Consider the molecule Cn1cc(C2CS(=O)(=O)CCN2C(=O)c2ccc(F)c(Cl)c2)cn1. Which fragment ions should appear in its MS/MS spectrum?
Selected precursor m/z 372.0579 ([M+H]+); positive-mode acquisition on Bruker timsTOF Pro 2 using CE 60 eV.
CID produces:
DOMINANT, >30% | 128.991 [C6H3ClF+], 156.986
INTERMEDIATE, 5-30% | 107.060 [C6H7N2+], 108.068 [C6H8N2+], 108.984 [C6H2Cl+], 109.076 [C6H9N2+]
MINOR, <5% | 80.050 [C5H6N+], 158.995
